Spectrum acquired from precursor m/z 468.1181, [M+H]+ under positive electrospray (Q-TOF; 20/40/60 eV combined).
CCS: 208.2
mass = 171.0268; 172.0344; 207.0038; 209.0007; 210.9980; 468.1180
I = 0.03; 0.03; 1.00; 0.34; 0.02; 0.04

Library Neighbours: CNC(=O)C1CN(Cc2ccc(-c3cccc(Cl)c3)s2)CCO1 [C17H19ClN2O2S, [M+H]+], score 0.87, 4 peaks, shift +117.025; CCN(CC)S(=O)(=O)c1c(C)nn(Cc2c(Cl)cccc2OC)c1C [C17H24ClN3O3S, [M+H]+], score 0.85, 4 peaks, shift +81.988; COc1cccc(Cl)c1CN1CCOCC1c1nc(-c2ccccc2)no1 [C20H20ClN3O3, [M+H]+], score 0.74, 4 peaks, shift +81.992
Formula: C21H26ClN3O3S2
Smiles: O=C(CN1CCN(Cc2ccc(-c3ccccc3Cl)s2)CC1)NC1CCS(=O)(=O)C1
